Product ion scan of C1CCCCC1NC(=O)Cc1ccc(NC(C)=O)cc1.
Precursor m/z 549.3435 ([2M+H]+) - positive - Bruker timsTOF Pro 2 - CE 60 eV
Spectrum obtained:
w (up to 5%): 107.048 [C7H7O+] 175.075. m (5 to 30%): 106.066 [C7H8N+] 193.099. s (over 30%): 148.076 [C9H10NO+] 176.071 [C10H10NO2+].
